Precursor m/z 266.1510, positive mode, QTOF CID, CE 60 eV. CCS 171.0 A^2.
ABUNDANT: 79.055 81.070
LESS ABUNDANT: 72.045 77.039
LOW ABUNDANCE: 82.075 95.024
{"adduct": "[M+H]+", "formula": "C13H19N3O3", "rdbe": "6", "smiles": "O=C(CCn1ccnc1)NC1CCC(C(=O)O)CC1"}
